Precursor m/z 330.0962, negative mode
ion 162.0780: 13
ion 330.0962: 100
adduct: [M+Cl]-
formula: C12H17N5O4
fragments: 162.0780 C7H8N5-
name: N6,N6-Dimethyladenosine
smiles: C1(n2cnc3c(N(C)C)ncnc32)OC(CO)C(O)C1O
instrument: Orbitrap ID-X
collision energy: NCE 15/20/60 merged
